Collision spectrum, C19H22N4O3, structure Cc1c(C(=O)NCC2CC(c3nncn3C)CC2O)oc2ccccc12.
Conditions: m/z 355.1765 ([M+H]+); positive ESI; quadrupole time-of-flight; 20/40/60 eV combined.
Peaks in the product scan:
# m/z|intensità|assegnazione
355.177|999|C19H23N4O3+
159.045|830|C10H7O2+
162.103|499|C9H12N3+
337.167|460|C19H21N4O2+
205.109|154|C10H13N4O+
103.055|133|C8H7+
147.080|80|
77.040|60|C6H5+
146.072|53|C8H8N3+
84.057|40|C3H6N3+
131.050|30|C9H7O+
79.055|28|C6H7+
180.114|26|C9H14N3O+
150.103|25|C8H12N3+
319.156|25|C19H19N4O+
236.108|24|C16H14NO+
115.055|22|C9H7+
Collision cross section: 187.3
